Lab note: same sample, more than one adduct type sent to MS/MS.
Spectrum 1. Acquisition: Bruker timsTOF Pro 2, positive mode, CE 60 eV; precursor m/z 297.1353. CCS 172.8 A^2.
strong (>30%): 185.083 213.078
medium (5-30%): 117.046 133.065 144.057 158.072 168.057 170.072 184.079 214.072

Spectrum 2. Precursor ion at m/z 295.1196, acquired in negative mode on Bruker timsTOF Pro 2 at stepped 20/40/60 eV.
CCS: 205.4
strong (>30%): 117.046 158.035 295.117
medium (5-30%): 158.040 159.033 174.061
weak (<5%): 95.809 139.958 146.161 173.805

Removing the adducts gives 296.1280 from 297.1353 as [M+H]+; 296.1269 from 295.1196 as [M-H]-.
Q: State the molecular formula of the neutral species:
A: C16H16N4O2
Q: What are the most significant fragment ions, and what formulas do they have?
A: from the [M-H]- precursor, 158.035 C8H4N3O-, 117.046 C7H5N2-
Q: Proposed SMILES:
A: CC(=O)Nc1ccc(-c2noc(C3(C#N)CCCC3)n2)cc1
